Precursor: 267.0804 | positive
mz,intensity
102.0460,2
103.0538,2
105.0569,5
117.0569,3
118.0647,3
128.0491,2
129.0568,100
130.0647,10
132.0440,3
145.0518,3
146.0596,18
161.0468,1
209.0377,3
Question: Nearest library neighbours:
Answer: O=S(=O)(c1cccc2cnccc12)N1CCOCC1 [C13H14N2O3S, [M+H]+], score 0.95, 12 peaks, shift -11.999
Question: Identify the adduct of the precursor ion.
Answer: [M+H]+
Question: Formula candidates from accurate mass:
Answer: C10H8F2N6O (+1.3 ppm), C9H15FN2O4S (-2.0 ppm), C12H14N2O3S (+2.3 ppm), C10H19O4PS (-3.9 ppm), C15H10F4 (+4.7 ppm); 17 CHNOPSFCl formulas within 5 ppm
Question: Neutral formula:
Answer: C12H14N2O3S
Question: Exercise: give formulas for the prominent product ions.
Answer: 130.0647 C9H8N+; 129.0568 C9H7N+
Question: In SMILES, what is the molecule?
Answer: COCCNS(=O)(=O)c1cccc2cnccc12
Question: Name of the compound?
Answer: N-(2-methoxyethyl)isoquinoline-5-sulfonamide
Question: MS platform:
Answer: Orbitrap ID-X
Question: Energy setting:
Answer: NCE 60%
